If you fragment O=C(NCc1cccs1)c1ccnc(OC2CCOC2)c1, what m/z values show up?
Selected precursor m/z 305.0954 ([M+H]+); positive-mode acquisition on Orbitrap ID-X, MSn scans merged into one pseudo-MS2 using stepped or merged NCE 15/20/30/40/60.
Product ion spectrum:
mz,intensity
41.039,41
43.054,43
44.979,123
53.039,281
68.979,25
71.049,265
94.029,43
95.036,147
96.044,40
97.011,999
121.040,21
122.024,135
139.050,252
151.050,215
192.065,35
221.092,40
235.054,998
275.085,90
305.095,374
